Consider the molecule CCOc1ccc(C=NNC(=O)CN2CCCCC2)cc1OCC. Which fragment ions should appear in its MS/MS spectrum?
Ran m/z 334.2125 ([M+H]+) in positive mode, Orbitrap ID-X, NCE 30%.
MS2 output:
98.0963;100 C6H12N+,
334.2120;21 C18H28N3O3+,
141.1021;16 C7H13N2O+,
124.0755;16 C7H10NO+,
179.1066;10,
151.0752;3 C9H11O2+
